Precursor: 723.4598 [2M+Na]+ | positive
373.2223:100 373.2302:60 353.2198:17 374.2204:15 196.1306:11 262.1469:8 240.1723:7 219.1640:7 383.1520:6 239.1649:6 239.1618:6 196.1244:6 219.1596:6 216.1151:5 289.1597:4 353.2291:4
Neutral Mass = 350.2343
Formula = C16H27FN8
Groups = tertiary amine, pyrrolidine, pyrazole
Smiles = FC1CC(CN(C)Cc2nnnn2CCC)N(Cc2ccnn2C)C1
Instrument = Bruker timsTOF Pro 2
Collision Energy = 60 eV
Ccs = 266.8
